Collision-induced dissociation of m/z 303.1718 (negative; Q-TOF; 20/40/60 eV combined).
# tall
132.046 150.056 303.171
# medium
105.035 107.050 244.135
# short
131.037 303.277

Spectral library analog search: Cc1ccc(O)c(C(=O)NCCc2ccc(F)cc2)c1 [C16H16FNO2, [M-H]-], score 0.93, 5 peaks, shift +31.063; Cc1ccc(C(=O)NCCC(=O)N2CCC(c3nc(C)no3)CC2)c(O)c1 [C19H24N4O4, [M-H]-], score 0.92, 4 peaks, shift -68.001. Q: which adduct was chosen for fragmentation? [M-H]-. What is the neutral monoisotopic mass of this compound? 304.1787. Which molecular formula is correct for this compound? C17H24N2O3. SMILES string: Cc1ccc(O)c(C(=O)NC(CC(N)=O)C2CCCCC2)c1.
